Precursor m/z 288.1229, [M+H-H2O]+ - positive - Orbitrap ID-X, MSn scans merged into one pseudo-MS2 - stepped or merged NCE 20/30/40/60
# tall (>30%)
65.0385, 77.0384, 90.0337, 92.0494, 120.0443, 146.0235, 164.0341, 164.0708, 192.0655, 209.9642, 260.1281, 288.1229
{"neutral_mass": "305.1263", "candidate_formulas": "C14H21F2NO2S (+0.3 ppm), C16H19NO5 (-0.4 ppm), C11H19F4NO4 (+3.8 ppm), C13H20FNO6 (-4.2 ppm); 17 CHNOPSFCl formulas within 5 ppm", "formula": "C16H19NO5", "fragments": "260.1281 C15H18NO3+, 192.0655 C10H10NO3+, 164.0341 C8H6NO3+, 146.0235 C8H4NO2+, 120.0443 C7H6NO+, 92.0494 C6H6N+, 90.0337 C6H4N+, 77.0384 C6H5+", "diagnostic_ions": "77.0384 = phenyl", "smiles": "CCOC(=O)c1ccc(NC(=O)C2CCC(C(=O)O)C2)cc1"}
